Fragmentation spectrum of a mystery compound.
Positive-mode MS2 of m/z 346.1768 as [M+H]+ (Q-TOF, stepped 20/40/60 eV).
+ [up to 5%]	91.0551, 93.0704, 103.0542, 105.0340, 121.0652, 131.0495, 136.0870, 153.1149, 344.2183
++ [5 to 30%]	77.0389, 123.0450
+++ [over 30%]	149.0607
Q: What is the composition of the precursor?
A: C18H24N3O4+
Q: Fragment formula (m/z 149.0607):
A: C9H9O2+
Q: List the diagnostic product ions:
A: 91.0551 = benzyl/tropylium, 77.0389 = phenyl
Q: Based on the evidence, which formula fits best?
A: C18H23N3O4
Q: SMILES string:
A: Cc1noc(C(NCc2ccc3c(c2)OCCO3)C2CCOCC2)n1
Q: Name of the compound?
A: [(2,3-dihydro-1,4-benzodioxin-6-yl)methyl][(3-methyl-1,2,4-oxadiazol-5-yl)(oxan-4-yl)methyl]amine
